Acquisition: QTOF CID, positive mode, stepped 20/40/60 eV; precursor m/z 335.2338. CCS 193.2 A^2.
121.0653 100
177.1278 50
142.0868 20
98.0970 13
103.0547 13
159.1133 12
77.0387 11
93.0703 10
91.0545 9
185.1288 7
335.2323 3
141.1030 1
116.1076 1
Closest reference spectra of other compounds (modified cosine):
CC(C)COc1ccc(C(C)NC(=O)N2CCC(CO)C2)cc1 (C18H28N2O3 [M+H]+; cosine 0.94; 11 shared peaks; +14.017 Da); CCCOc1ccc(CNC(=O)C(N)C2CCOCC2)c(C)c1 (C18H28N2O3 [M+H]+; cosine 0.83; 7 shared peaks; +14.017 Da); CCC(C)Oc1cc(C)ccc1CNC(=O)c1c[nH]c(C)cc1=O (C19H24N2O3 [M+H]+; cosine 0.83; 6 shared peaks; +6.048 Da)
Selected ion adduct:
[M+H]+
Possible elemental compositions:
C19H30N2O3 (+2.6 ppm), C18H35ClO3 (-2.8 ppm), C17H32F2N2S (+3.3 ppm), C17H29F3N2O (+9.9 ppm); 16 CHNOPSFCl formulas within 10 ppm
Deduce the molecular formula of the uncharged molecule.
C19H30N2O3
Fragmentation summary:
177.1278 C12H17O+; 142.0868 C7H12NO2+; 121.0653 C8H9O+
Do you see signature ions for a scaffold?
91.0545 = benzyl/tropylium, 77.0387 = phenyl
Substructure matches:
alcohol; urea; benzene ring; pyrrolidine
Structure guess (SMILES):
CC(C)COc1ccc(C(C)NC(=O)N2CCC(C(C)O)C2)cc1
Identified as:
3-(1-hydroxyethyl)-N-{1-[4-(2-methylpropoxy)phenyl]ethyl}pyrrolidine-1-carboxamide
